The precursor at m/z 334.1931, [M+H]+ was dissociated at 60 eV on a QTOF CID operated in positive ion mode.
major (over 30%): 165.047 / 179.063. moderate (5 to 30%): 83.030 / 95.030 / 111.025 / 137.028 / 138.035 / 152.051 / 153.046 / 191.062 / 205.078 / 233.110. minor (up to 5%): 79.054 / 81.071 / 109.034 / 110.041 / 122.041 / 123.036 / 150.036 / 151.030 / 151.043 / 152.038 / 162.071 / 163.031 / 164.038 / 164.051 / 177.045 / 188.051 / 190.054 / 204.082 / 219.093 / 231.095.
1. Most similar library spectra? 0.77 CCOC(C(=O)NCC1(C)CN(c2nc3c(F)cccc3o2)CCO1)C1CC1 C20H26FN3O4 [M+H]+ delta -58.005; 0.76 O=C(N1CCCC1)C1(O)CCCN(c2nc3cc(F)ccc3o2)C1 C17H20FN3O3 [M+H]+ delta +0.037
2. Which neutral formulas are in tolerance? C20H28ClNO (-0.4 ppm), C18H24FN3O2 (+1.7 ppm), C8H22F3N9O2 (+2.9 ppm), C13H24F5N3O (+5.6 ppm), C13H22F3N7 (-9.2 ppm); 27 CHNOPSFCl formulas within 10 ppm
3. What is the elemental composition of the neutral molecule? C18H24FN3O2
4. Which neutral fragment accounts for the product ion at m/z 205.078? C7H15NO
5. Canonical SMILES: CC(C)(C)C(=O)NCC1CCCN(c2nc3ccc(F)cc3o2)C1
6. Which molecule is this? N-{[1-(6-fluoro-1,3-benzoxazol-2-yl)piperidin-3-yl]methyl}-2,2-dimethylpropanamide
